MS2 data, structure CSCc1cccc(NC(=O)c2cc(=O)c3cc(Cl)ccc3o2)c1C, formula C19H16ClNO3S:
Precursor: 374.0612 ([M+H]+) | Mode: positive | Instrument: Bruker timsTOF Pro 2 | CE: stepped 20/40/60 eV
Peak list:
         m/z        Abund
=========================
    110.9998            4
    115.0544            4
    118.0654            4
    119.0731            6
    121.0647            4
    122.9999           16
    125.0156            8
    142.0655            8
    144.0812           11
    146.0603            7
    154.9900           12
    172.0755            7
    181.0058           22
    198.0558            6
    298.0634           12
    311.0352           14
    326.0585          100
